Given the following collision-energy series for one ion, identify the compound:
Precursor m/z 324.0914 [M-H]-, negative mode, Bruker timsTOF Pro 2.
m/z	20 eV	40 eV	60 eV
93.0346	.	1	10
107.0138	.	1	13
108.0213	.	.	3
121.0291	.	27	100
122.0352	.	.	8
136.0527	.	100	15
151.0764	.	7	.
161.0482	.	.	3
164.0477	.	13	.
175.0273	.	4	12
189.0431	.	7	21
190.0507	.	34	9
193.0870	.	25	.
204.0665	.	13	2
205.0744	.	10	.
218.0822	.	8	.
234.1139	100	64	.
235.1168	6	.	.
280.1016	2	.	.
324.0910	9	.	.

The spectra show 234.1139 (C13H16NO3-) as the strongest signal at low energy, with 121.0291 (C7H5O2-) taking its place at high energy.
1. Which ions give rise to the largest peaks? 234.1139 C13H16NO3-, 205.0744 C11H11NO3-, 204.0665 C11H10NO3-, 190.0507 C10H8NO3-, 189.0431 C10H7NO3-, 175.0273 C9H5NO3-, 164.0477 C9H8O3-, 136.0527 C8H8O2-
2. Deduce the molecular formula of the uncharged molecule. C15H19NO5S
3. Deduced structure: CCOc1ccc(C(=O)NC2(C(=O)O)CCSC2)cc1OC
